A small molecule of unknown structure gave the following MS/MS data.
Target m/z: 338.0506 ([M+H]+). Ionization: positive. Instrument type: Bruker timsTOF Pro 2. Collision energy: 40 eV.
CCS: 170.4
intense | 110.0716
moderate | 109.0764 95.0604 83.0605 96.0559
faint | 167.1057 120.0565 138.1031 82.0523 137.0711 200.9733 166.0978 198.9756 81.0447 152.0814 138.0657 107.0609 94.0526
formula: C14H16BrN3O2
rdbe: 8
smiles: CC(Oc1ccccc1Br)C(=O)NCc1ccnn1C
